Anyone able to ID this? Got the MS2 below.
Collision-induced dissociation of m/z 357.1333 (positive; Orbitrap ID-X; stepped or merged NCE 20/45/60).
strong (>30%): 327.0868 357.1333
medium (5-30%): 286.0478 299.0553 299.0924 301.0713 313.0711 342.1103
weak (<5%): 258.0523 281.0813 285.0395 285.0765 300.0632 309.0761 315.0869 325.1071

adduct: [M+H]+
formula: C20H20O6
name: (+/-)-Deoxyherqueinone
smiles: COC1=C(O)c2c(O)c3c(c4c(C)cc(O)c(c24)C1=O)OC(C)C3(C)C
